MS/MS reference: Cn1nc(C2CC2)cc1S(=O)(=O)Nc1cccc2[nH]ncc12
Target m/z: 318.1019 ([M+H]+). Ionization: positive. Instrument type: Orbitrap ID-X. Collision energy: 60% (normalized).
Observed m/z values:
strong (>30%): 80.049 81.057 95.060 105.045 121.076 132.056 133.063
medium (5-30%): 83.060 93.057 94.065 104.049 106.052 107.060 113.071 123.092 187.054
